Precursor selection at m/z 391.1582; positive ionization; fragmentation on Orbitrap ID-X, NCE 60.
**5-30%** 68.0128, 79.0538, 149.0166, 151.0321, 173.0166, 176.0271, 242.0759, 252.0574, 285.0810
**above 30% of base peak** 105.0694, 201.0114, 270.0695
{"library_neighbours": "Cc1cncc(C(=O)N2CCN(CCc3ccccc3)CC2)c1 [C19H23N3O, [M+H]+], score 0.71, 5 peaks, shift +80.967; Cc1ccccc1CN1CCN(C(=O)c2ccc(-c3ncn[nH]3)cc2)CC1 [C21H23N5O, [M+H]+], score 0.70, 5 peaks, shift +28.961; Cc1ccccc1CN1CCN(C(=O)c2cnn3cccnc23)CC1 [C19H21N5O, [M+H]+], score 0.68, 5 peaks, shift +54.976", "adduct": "[M+H]+", "candidate_formulas": "C22H22N4OS (-1.3 ppm), C11H27N4O9P (-1.6 ppm), C15H19FN10S (+2.6 ppm); 63 CHNOPSFCl formulas within 5 ppm", "formula": "C22H22N4OS", "fragments": "285.0810 C14H13N4OS+, 270.0695 C14H12N3OS+, 201.0114 C10H5N2OS+, 105.0694 C8H9+, 79.0538 C6H7+", "groups": "benzene ring; pyrazole; thiazole", "smiles": "CCCc1[nH]n(-c2nc3ccccc3s2)c(=O)c1C=NCCc1ccccc1"}
